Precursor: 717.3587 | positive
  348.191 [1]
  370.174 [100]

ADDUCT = [2M+Na]+
NEUTRAL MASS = 347.1845
FORMULA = C18H25N3O4
INSTRUMENT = Bruker timsTOF Pro 2
COLLISION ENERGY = 20/40/60 eV combined
CCS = 251.4
